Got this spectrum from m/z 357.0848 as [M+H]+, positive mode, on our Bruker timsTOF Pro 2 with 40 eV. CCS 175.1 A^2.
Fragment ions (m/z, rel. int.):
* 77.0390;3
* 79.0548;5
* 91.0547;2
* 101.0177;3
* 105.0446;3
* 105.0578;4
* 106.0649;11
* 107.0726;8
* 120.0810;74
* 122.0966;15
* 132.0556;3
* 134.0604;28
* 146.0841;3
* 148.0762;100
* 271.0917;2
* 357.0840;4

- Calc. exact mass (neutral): 356.0766
- What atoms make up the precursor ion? C17H17N4OS2+
- Key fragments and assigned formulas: 148.0762 C9H10NO+, 134.0604 C8H8NO+, 122.0966 C8H12N+, 120.0810 C8H10N+, 107.0726 C7H9N+, 106.0649 C7H8N+, 105.0578 C7H7N+, 79.0548 C6H7+
- Peak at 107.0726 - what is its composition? C7H9N+
- Which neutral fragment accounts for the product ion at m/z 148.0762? C8H7N3S2
- Any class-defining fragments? 77.0390 = phenyl
- What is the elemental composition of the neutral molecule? C17H16N4OS2
- Unsaturation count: 12
- Groups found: amide, aniline nitrogen, benzene ring
- Enter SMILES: CN(C)c1cccc(C(=O)Nc2ccc(Sc3nncs3)cc2)c1
